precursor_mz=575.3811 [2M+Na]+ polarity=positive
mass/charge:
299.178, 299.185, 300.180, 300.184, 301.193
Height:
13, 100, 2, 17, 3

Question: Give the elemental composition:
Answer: C15H24N4O
Question: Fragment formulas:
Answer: 299.185 C15H24N4NaO+
Question: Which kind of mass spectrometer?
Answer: Bruker timsTOF Pro 2
Question: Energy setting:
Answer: 40 eV
Question: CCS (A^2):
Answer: 268.1
